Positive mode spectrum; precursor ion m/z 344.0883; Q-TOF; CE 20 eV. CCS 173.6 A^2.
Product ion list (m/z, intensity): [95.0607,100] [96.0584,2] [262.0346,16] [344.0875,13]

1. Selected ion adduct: [M+H]+
2. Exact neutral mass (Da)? 343.0802
3. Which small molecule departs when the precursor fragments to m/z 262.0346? C4H6N2
4. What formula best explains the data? C14H15F2N3O3S
5. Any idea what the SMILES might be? CN(Cc1cnn(C)c1)C(=O)CS(=O)(=O)c1ccc(F)c(F)c1
